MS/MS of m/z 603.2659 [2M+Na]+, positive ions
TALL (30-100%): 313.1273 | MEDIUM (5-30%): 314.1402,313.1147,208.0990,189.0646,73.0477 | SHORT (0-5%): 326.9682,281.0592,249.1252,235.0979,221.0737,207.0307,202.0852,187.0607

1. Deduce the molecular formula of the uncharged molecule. C14H18N4O3
2. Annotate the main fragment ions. 313.1273 C14H18N4NaO3+; 202.0852 C12H12NO2+
3. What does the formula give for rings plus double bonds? 8
4. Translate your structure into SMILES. Cc1ccc(C(=O)N2CCCC(O)(Cn3ccnn3)C2)o1
5. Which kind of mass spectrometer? Bruker timsTOF Pro 2
6. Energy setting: 60 eV
7. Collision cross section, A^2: 233.9
